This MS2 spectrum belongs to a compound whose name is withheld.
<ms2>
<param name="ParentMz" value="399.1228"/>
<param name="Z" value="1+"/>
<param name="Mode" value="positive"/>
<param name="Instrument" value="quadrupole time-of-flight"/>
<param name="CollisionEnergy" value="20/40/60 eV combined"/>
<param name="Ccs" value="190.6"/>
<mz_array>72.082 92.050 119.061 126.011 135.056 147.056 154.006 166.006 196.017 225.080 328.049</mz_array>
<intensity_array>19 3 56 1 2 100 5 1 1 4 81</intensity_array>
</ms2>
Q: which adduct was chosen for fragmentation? [M+H]+
Formula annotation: C20H19ClN4O3
Connectivity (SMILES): O=C(Cn1c(=O)[nH]c2ccccc21)Nc1ccc(Cl)cc1C(=O)N1CCCC1
